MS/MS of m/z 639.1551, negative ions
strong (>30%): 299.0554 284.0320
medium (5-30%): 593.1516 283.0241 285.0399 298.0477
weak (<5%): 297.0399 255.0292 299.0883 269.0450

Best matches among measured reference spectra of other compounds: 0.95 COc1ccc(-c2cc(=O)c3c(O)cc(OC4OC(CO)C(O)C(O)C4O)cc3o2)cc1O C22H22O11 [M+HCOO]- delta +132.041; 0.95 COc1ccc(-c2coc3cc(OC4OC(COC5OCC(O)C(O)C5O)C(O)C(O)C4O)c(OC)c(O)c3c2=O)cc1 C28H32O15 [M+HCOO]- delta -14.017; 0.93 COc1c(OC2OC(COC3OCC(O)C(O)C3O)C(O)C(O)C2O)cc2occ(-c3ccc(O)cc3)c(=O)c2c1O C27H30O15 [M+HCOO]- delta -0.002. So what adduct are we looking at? [M+HCOO]-. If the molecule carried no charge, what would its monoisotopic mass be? 594.1585. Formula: C27H30O15. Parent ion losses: CH2O2 (formic acid from the adduct) to 593.1516. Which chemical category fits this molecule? Phenylpropanoids and polyketides > Flavonoids. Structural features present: phenol; alcohol; methoxy; glycoside; benzene ring. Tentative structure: COc1cc(-c2cc(=O)c3c(O)cc(OC4OC(CO)C(O)C(O)C4OC4OCC(O)(CO)C4O)cc3o2)ccc1O. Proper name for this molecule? 3'-Methoxyapiin. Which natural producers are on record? Apium graveolens. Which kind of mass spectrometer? Orbitrap ID-X. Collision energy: merged NCE 15/20/60.
